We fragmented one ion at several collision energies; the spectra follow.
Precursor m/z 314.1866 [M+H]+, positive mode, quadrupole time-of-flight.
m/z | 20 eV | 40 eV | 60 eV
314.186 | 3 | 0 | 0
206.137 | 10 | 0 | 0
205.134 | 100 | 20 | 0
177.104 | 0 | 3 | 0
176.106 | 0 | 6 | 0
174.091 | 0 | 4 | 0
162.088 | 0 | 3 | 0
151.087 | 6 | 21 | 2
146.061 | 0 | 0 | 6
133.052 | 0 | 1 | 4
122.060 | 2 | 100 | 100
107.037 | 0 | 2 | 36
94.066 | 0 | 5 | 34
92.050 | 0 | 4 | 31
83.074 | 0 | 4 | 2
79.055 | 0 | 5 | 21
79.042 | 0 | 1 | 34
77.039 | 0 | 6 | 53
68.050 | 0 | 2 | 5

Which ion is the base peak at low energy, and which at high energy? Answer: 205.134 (C12H17N2O+) and 122.060 (C7H8NO+), respectively.
Q: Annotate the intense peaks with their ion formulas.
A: 205.134 C12H17N2O+; 151.087 C8H11N2O+; 122.060 C7H8NO+; 107.037 C6H5NO+; 94.066 C6H8N+; 92.050 C6H6N+; 79.055 C6H7+; 79.042 C5H5N+
Q: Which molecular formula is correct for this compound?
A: C18H23N3O2
Q: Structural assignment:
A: COc1cccc(CN2CCC(Oc3ncccc3C)CC2)n1
